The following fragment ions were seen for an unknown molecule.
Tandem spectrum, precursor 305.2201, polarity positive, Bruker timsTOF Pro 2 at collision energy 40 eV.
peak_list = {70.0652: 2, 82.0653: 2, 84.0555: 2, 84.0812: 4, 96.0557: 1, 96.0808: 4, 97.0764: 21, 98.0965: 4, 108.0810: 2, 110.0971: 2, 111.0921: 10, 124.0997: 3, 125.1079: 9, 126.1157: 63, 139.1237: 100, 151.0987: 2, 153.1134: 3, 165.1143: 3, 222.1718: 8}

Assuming [M+H]+, what neutral mass results? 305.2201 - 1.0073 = 304.2128 Da.
Tolerance 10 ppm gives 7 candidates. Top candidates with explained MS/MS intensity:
C14H24N8 +1.4 ppm, 100%
C11H25FN8O -2.3 ppm, 95%
C13H28N4O4 +5.8 ppm, 96%
C11H28N8S -9.7 ppm, 95%
Given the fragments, C14H24N8 is the most plausible formula (+1.4 ppm; RDBE 7).
Observed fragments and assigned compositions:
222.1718 C11H20N5+, loss of C3H5N3
139.1237 C8H15N2+, loss of C6H10N6
126.1157 C7H14N2+, loss of C7H11N6
125.1079 C7H13N2+, loss of C7H12N6
111.0921 C6H11N2+, loss of C8H14N6
98.0965 C6H12N+, loss of C8H13N7
96.0808 C6H10N+, loss of C8H15N7
Cleaved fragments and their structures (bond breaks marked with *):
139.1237 *CN1CC(C)N(C*)C(C)C1
111.0921 *N1CC(C)N(*)C(C)C1
Answer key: 2,6-dimethyl-1,4-bis[(1-methyl-1H-1,2,4-triazol-5-yl)methyl]piperazine (C14H24N8); SMILES CC1CN(Cc2ncnn2C)CC(C)N1Cc1ncnn1C
